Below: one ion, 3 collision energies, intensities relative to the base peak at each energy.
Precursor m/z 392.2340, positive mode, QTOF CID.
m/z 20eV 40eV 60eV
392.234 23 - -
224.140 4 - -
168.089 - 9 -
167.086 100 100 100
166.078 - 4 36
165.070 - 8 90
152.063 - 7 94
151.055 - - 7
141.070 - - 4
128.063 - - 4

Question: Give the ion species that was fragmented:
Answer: [M+H]+
Question: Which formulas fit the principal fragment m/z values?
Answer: 167.086 C13H11+; 166.078 C13H10+; 165.070 C13H9+
Question: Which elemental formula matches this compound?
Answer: C24H29N3O2
Question: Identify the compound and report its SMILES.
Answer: OC(COC(c1ccccc1)c1ccccc1)CN1CCC(c2ccn[nH]2)CC1
